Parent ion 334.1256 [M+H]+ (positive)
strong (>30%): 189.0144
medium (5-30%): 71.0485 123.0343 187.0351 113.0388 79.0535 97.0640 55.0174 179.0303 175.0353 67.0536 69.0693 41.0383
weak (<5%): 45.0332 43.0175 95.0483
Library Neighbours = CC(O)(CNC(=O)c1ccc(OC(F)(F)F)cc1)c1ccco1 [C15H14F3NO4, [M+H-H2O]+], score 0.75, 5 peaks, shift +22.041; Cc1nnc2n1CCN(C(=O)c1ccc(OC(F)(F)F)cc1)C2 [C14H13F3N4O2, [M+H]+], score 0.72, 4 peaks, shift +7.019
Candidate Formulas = C13H15N7O4 (-0.7 ppm), C13H23N3O3S2 (+0.7 ppm), C15H18F3NO4 (-1.4 ppm); 31 CHNOPSFCl formulas within 5 ppm
Formula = C15H18F3NO4
Smiles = C1CCOC1C(COC)NC(=O)c1ccc(OC(F)(F)F)cc1
Instrument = Orbitrap ID-X
Collision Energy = NCE 60
